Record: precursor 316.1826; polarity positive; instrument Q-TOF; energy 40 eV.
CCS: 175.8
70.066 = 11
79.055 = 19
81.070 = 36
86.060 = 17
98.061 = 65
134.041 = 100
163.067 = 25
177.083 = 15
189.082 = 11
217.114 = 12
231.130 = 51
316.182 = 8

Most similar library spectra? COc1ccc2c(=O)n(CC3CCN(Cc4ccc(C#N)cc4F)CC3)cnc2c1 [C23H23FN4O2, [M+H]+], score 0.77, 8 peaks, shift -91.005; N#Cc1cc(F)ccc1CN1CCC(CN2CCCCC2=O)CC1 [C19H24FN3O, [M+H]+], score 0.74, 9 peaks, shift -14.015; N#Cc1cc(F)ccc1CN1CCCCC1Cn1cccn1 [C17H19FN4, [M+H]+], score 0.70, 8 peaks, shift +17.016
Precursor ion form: [M+H]+
Which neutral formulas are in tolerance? C18H22FN3O (+2.0 ppm), C11H19F2N9 (+6.9 ppm), C12H27ClFN3O3 (+9.0 ppm); 22 CHNOPSFCl formulas within 10 ppm
Determine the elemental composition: C18H22FN3O
What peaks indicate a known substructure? 70.066 = pyrrolinium (proline/pyrrolidine immonium)
Proposed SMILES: N#Cc1ccc(CN2CCCCC2CN2CCCC2=O)cc1F
